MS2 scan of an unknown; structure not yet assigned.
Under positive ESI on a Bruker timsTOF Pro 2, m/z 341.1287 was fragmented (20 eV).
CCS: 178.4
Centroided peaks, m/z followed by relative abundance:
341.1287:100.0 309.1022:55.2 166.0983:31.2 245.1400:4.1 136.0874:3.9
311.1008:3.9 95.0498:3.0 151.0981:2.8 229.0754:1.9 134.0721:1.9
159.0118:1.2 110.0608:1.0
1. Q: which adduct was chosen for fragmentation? [M+H]+
2. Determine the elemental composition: C14H20N4O4S
3. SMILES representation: C1CCC(NS(=O)(=O)c2cc(C)oc2C)c2nc(COC)nn21
